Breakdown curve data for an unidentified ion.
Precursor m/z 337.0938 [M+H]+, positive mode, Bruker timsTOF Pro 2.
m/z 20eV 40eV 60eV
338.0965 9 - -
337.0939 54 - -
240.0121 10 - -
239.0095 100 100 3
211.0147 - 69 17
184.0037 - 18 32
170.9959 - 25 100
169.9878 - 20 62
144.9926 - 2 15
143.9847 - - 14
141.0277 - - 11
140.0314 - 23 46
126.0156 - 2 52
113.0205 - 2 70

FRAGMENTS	239.0095 C10H5F2N2OS+, 211.0147 C9H5F2N2S+, 126.0156 C6H2F2N+, 113.0205 C6H3F2+
FORMULA	C15H14F2N4OS
SMILES	CC(C)(C#N)CNC(=O)c1csc(Nc2cc(F)cc(F)c2)n1
